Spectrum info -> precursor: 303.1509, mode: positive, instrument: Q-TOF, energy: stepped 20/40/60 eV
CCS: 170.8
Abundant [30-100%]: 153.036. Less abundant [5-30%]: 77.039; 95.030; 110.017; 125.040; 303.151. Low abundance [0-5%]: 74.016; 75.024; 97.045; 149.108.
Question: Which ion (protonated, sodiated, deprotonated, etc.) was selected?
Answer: [M+H]+
Question: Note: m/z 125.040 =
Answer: C7H6FO+
Question: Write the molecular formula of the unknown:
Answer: C17H19FN2O2
Question: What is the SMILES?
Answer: COc1cc(C(=O)N(C)c2ccccc2N(C)C)ccc1F
